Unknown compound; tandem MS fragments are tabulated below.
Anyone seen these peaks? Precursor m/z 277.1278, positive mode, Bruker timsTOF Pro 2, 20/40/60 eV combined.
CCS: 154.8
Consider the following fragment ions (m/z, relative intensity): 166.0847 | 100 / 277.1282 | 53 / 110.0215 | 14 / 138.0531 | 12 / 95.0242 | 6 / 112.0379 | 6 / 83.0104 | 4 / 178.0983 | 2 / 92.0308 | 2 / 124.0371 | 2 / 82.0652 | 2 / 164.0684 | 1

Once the [M+H]+ adduct is accounted for, M = 277.1278 - 1.0073 = 276.1205 Da.
Mass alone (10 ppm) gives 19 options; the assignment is C11H15F3N4O, error +2.6 ppm, RDBE 5.
Sub-formulas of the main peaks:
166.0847 C7H11F3N+, loss of C4H5N3O
138.0531 C5H7F3N+, loss of C6H9N3O
112.0379 C3H5F3N+, loss of C8H11N3O
110.0215 C3H3F3N+, loss of C8H13N3O
95.0242 C4H3N2O+, loss of C7H13F3N2
83.0104 C2H2F3+, loss of C9H14N4O
These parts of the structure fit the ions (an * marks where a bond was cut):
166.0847 *C1CCCN(CC(F)(F)F)C1
95.0242 *C(=O)c1cc[nH]n1
83.0104 *CC(F)(F)F
Pretty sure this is C(N1CCCC(NC(=O)c2cc[nH]n2)C1)C(F)(F)F - formula checks out as C11H15F3N4O.
